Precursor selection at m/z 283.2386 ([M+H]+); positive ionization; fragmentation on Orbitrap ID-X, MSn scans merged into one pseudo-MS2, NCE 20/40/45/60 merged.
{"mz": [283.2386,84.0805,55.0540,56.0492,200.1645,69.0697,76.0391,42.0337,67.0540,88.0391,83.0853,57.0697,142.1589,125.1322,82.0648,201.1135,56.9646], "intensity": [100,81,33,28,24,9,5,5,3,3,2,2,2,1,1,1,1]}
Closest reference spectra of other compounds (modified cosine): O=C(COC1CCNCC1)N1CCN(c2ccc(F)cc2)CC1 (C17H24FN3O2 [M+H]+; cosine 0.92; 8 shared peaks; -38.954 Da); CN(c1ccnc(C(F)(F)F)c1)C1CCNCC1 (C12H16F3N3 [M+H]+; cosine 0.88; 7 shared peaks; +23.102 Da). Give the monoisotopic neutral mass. 282.2307. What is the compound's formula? C16H30N2O2. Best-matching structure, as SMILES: CC1(C)CCC(C)(C)N(C(=O)COC2CCNCC2)C1.
